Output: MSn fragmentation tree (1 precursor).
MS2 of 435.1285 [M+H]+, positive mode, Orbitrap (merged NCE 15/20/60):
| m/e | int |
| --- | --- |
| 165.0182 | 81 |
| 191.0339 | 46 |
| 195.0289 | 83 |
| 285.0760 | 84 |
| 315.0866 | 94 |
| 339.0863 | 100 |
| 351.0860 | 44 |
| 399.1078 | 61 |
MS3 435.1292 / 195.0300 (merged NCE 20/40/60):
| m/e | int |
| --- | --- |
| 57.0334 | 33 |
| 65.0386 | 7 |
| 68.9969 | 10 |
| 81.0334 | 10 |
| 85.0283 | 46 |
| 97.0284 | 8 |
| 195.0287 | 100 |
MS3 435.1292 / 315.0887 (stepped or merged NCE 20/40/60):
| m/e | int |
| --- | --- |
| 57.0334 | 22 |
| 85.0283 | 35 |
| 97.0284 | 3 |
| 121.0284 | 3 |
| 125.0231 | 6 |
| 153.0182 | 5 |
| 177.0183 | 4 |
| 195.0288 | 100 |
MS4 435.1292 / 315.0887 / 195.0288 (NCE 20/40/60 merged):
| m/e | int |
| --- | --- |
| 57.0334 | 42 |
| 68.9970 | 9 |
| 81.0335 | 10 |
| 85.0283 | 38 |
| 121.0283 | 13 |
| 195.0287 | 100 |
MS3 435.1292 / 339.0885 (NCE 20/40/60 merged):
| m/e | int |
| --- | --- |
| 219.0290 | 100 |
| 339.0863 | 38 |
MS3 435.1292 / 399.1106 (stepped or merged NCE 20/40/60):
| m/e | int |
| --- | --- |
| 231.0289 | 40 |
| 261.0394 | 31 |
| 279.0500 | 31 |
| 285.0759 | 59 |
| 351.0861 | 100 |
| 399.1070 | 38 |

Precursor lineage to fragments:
C21H23O10+, minus C12H16O5 gives C9H7O5+
C21H23O10+, minus C4H8O4 gives C17H15O6+, minus C8H8O gives C9H7O5+
C21H23O10+, minus C2H8O4 gives C19H15O6+
C21H23O10+, minus H4O2 gives C21H19O8+
{"formula": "C21H22O10", "smiles": "O=C1CC(c2ccc(O)cc2)Oc2cc(O)c(C3OC(CO)C(O)C(O)C3O)c(O)c21", "name": "Naringenin-6-C-glucoside"}
